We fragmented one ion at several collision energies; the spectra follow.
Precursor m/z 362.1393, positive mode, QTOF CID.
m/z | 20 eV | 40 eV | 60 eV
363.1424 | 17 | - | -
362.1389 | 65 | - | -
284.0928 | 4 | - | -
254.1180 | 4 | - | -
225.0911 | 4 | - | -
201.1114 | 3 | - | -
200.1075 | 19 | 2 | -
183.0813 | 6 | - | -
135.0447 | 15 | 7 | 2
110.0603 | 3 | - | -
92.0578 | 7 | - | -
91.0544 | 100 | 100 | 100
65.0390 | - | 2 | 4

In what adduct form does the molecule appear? [M+H]+. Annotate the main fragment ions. 200.1075 C13H14NO+, 135.0447 C8H7O2+, 91.0544 C7H7+. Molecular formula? C22H19NO4. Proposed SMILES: O=C(Nc1ccc(OCc2ccccc2)cc1)C1COc2ccccc2O1.
